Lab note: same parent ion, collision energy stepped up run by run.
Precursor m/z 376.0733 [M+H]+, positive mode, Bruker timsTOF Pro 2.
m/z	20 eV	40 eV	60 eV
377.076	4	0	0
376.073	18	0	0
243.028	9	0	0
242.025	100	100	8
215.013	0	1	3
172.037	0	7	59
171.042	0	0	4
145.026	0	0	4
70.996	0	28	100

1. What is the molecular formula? C18H12F3N3OS
2. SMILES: c1(-c2nc(Cn3ccc(C)c(C#N)c3=O)cs2)ccc(C(F)(F)F)cc1
